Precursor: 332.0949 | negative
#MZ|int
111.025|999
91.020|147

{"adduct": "[M-H]-", "neutral_mass": "333.1013", "formula": "C17H16FNO5", "fragments": "111.025 C6H4FO-", "smiles": "O=C(O)C1CCCN1C(=O)c1ccc(COc2ccc(F)cc2)o1", "name": "(2R)-1-{5-[(4-fluorophenoxy)methyl]furan-2-carbonyl}pyrrolidine-2-carboxylic acid", "instrument": "Bruker timsTOF Pro 2", "collision_energy": "60 eV", "ccs": "173.5"}
